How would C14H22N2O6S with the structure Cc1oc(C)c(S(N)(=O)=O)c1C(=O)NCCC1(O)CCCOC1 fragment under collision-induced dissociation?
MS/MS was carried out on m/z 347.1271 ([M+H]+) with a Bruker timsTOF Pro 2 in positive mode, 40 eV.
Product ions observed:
110.0605 11
111.0811 19
128.1075 24
137.0243 6
138.0315 7
139.0395 16
202.0173 100
204.0131 5
CCS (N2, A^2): 178.4
